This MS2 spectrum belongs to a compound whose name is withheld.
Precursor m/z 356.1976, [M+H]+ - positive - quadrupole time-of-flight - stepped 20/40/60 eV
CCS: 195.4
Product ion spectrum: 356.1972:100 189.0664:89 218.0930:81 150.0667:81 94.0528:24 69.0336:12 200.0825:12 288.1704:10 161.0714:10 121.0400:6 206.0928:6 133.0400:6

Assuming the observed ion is [M+H]+, M is 356.1976 - 1.0073 = 355.1903 Da.
Tolerance 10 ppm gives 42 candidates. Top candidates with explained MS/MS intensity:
C13H25N9OS +0.1 ppm, 96%
C20H25N3O3 +2.1 ppm, 100%
C15H26ClN7O +4.5 ppm, 96%
C14H26N7O2P +5.0 ppm, 96%
Going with C20H25N3O3 here - most fragments fit it, +2.1 ppm off, RDBE 10.
Subformula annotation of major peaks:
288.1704 C16H22N3O2+, loss of C4H4O
218.0930 C11H12N3O2+, loss of C9H14O
200.0825 C11H10N3O+, loss of C9H16O2
189.0664 C10H9N2O2+, loss of C10H17NO
161.0714 C9H9N2O+, loss of C11H17NO2
150.0667 C7H8N3O+, loss of C13H18O2
121.0400 C6H5N2O+, loss of C14H21NO2
94.0528 C5H6N2+, loss of C15H20NO3
69.0336 C4H5O+, loss of C16H21N3O2
Putative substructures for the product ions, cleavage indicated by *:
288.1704 *Nc1cc(C(=O)N2CC3(CCOCC3)C2C2CC2)ccn1
218.0930 *CN(*)C(=O)c1ccnc(NC(=O)C2CC2)c1
189.0664 *C(=O)c1ccnc(NC(=O)C2CC2)c1
161.0714 *c1ccnc(NC(=O)C2CC2)c1
The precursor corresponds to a C20H25N3O3 species with structure O=C(Nc1cc(C(=O)N2CC3(CCOCC3)C2C2CC2)ccn1)C1CC1.
The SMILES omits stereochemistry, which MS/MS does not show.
